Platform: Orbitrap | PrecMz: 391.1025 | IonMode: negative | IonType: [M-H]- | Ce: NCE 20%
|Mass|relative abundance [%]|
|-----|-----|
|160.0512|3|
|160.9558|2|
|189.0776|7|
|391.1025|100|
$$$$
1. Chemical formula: C18H15F3N4O3
2. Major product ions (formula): 189.0776 C9H9N4O-, 160.0512 C8H6N3O-
3. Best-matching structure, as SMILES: O=C(Cc1ccc(OC(F)(F)F)cc1)N1CCc2nc3cc[nH]n3c(=O)c2C1
4. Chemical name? 7-{2-[4-(trifluoromethoxy)phenyl]acetyl}-5,6,7,8-tetrahydropyrazolo[1,5-a]pyrido[4,3-d]pyrimidin-9(1H)-one
